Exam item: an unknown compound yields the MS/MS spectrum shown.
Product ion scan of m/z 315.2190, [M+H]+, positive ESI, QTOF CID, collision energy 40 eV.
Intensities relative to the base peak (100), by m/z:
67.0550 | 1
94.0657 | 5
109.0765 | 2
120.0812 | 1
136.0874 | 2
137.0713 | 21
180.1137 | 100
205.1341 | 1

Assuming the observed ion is [M+H]+, M is 315.2190 - 1.0073 = 314.2117 Da.
The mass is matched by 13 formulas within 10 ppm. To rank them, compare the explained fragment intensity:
C15H27FN4O2 -0.3 ppm, 100%
C18H26N4O +3.4 ppm, 100%
C11H23FN10 +8.3 ppm, 100%
C16H31N2O2P -1.9 ppm, 99%
Coverage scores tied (C18H26N4O, C11H23FN10); formula set to C18H26N4O (+3.4 ppm, RDBE 8).
Reading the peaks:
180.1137 C9H14N3O+, loss of C9H13N
137.0713 C7H9N2O+, loss of C11H18N2
94.0657 C6H8N+, loss of C12H19N3O
Assign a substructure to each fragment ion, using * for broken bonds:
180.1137 *CCNC(=O)N1CCC(C#N)CC1
137.0713 *C(=O)N1CCC(C#N)CC1
94.0657 *CCC(C#N)CC*
This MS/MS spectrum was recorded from CCN(CCNC(=O)N1CCC(C#N)CC1)c1ccccc1C, which has the formula C18H26N4O.
